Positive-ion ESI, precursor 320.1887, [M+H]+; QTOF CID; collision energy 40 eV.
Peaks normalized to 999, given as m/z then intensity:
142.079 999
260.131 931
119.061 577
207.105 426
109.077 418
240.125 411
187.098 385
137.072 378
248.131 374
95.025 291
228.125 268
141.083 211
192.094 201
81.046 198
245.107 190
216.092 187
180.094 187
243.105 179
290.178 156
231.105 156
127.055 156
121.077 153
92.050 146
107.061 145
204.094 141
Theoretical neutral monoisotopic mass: 319.1808
Major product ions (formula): 260.131 C13H15FN5+, 248.131 C12H15FN5+, 142.079 C6H9FN3+, 137.072 C7H9N2O+, 109.077 C6H9N2+
The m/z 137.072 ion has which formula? C7H9N2O+
What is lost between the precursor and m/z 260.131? C3H8O
Predicted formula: C16H22FN5O
In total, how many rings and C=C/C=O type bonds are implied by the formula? 8
Molecule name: 6-ethyl-5-fluoro-N-[(2S,3S)-2-[1-(propan-2-yl)-1H-pyrazol-5-yl]oxolan-3-yl]pyrimidin-4-amine
Candidate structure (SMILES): CCc1ncnc(NC2CCOC2c2ccnn2C(C)C)c1F
